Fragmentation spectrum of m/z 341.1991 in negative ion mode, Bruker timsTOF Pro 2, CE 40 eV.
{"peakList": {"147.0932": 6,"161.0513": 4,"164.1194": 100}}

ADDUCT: [M-H]-
FORMULA: C19H26N4O2
FRAGMENTS: 164.1194 C9H14N3-; 147.0932 C9H11N2-
SMILES: O=C(NCc1ccc(OC)c(C)c1)N1CCCC1c1c(C)n[nH]c1C
